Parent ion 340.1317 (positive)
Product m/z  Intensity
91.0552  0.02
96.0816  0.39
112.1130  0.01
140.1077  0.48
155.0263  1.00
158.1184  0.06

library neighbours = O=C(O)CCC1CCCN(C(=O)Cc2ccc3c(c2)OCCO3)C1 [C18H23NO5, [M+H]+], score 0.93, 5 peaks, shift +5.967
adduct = [M+H]+
candidate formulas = C17H22ClNO4 (+2.0 ppm), C13H15F2N7O2 (-3.3 ppm), C12H22FN3O5S (-5.9 ppm), C10H16F3N7O3 (-6.6 ppm); 60 CHNOPSFCl formulas within 10 ppm
formula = C17H22ClNO4
precursor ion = C17H23ClNO4+
fragments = 155.0263 C8H8ClO+; 140.1077 C8H14NO+; 96.0816 C6H10N+
smiles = COc1ccc(CC(=O)N2CCCC(CCC(=O)O)C2)c(Cl)c1
instrument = Bruker timsTOF Pro 2
collision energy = 40 eV
ccs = 177.9
